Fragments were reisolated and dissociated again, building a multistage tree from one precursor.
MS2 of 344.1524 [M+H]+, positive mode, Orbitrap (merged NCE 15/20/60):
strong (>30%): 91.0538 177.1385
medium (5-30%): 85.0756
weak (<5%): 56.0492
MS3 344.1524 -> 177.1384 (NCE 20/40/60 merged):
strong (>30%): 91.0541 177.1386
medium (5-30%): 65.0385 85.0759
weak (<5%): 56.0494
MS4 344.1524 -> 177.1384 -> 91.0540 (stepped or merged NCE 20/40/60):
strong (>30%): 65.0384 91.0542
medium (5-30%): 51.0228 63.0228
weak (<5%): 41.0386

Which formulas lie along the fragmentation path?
C19H23ClN3O+ -(C8H6ClNO)-> C11H17N2+ -(C4H10N2)-> C7H7+
- Top-ranked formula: C19H22ClN3O
- What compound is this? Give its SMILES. O=C(NCc1ccc(Cl)cc1)N1CCN(Cc2ccccc2)CC1
